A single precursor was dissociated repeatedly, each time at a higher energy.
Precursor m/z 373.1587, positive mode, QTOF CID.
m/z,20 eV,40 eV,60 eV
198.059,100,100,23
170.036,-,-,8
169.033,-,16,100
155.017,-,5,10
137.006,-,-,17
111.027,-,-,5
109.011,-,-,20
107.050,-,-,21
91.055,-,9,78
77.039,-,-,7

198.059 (C9H12NO2S+) rules the low-energy spectrum, and 169.033 (C8H9O2S+) rules the high-energy one.
- Ion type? [M+H]+
- Base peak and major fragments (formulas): 198.059 C9H12NO2S+; 169.033 C8H9O2S+; 155.017 C7H7O2S+; 137.006 C7H5OS+; 109.011 C6H5S+; 91.055 C7H7+
- Predicted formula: C20H24N2O3S
- 2D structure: c1ccccc1CCC(C)NC(=O)N1CCS(=O)(=O)c2ccccc2C1
